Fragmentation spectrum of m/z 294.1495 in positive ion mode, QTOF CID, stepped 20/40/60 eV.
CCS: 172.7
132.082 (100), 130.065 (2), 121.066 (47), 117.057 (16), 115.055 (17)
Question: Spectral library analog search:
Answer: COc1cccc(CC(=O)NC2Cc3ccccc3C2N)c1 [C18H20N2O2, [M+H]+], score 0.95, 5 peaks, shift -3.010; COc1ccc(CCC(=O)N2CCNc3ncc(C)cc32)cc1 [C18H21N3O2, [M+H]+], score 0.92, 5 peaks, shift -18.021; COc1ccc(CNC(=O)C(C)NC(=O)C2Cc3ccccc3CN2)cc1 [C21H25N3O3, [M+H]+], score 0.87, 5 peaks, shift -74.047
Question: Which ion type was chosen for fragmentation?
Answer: [M+H-NH3]+
Question: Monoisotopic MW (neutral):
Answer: 310.1681
Question: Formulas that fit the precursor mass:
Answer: C19H22N2O2 (+2.1 ppm), C17H27O3P (-3.3 ppm), C18H27ClO2 (-3.8 ppm), C14H22F4N2O (+6.3 ppm), C14H28FO4P (-6.9 ppm); 26 CHNOPSFCl formulas within 10 ppm
Question: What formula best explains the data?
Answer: C19H22N2O2
Question: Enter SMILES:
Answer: COc1ccc(CCC(=O)NC2Cc3ccccc3C2N)cc1
Question: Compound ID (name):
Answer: N-[(1R,2R)-1-amino-2,3-dihydro-1H-inden-2-yl]-3-(4-methoxyphenyl)propanamide
